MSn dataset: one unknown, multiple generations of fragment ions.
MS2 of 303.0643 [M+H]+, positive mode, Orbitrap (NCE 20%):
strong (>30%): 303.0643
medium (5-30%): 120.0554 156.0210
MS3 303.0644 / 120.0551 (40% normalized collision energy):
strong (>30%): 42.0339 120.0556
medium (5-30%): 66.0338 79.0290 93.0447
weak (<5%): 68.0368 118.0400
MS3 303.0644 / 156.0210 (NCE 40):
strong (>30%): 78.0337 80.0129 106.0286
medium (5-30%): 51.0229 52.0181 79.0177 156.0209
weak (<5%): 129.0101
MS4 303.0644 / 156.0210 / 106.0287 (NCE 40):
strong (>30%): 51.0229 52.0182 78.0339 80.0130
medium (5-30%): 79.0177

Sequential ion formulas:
C14H12ClN4O2+, minus C8H6ClNO2 gives C6H6N3+
C14H12ClN4O2+, minus C7H5N3O gives C7H7ClNO+, minus CH3Cl gives C6H4NO+
Formula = C14H11ClN4O2
Smiles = COc1ccc(NC(=O)c2ccc3nccn3n2)cc1Cl
Name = N-(3-chloro-4-methoxyphenyl)imidazo[1,2-b]pyridazine-6-carboxamide
